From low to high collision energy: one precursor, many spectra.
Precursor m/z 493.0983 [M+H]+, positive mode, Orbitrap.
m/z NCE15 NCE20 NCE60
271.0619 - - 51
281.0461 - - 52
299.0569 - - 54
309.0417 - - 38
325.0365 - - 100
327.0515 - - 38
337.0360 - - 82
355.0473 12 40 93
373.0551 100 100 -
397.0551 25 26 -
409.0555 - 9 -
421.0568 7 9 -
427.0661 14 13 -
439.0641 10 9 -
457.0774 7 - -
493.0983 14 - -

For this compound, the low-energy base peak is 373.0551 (C18H13O9+) and the high-energy base peak is 325.0365 (C17H9O7+).
{"fragments": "427.0661 C21H15O10+; 397.0551 C20H13O9+; 373.0551 C18H13O9+; 355.0473 C18H11O8+; 337.0360 C18H9O7+; 327.0515 C17H11O7+; 325.0365 C17H9O7+; 309.0417 C17H9O6+", "formula": "C22H20O13", "smiles": "Cc1c(C(=O)O)c(O)cc2c1C(=O)c1c(O)c(C3OC(CO)C(O)C(O)C3O)c(O)c(O)c1C2=O", "name": "Carminic acid"}
